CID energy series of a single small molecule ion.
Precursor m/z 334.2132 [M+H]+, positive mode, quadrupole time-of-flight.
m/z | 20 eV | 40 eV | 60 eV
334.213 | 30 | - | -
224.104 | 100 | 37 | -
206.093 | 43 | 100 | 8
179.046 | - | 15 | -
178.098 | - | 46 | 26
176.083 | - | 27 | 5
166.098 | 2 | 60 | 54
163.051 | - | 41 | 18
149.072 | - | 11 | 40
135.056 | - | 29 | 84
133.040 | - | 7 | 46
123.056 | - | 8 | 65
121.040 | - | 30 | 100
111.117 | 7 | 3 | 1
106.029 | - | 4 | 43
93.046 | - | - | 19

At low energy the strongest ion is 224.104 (C10H14N3O3+), but at high energy 121.040 (C6H5N2O+) outgrows it.
MS2 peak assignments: 224.104 C10H14N3O3+; 206.093 C10H12N3O2+; 179.046 C8H7N2O3+; 178.098 C9H12N3O+; 176.083 C9H10N3O+; 166.098 C8H12N3O+; 163.051 C8H7N2O2+; 149.072 C8H9N2O+. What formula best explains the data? C18H27N3O3. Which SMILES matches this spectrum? CCC1CCCCC1OCC(=O)Nc1ccc(C(=O)N(C)C)cn1. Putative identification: 6-{2-[(2-ethylcyclohexyl)oxy]acetamido}-N,N-dimethylpyridine-3-carboxamide.
